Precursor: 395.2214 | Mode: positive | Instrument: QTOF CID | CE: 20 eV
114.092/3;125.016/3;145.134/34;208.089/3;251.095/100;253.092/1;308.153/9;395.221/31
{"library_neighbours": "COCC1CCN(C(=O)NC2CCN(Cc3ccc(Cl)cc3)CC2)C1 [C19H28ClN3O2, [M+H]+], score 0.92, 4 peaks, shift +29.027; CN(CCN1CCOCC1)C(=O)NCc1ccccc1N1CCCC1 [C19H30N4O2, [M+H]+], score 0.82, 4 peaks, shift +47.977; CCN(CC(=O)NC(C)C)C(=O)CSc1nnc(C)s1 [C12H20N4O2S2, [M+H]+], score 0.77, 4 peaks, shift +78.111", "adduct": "[M+H]+", "candidate_formulas": "C20H31ClN4O2 (+1.4 ppm), C18H35FN2O2S2 (+4.4 ppm), C12H28FN10O2P (+5.8 ppm), C10H26F4N10O2 (-8.9 ppm); 65 CHNOPSFCl formulas within 10 ppm", "formula": "C20H31ClN4O2", "fragments": "308.153 C16H23ClN3O+; 251.095 C13H16ClN2O+; 145.134 C7H17N2O+", "neutral_losses": "C4H9NO (morpholine) to 308.153", "diagnostic_ions": "125.016 = chlorobenzyl", "smiles": "CN(CCN1CCOCC1)C(=O)NC1CCN(Cc2ccc(Cl)cc2)CC1"}
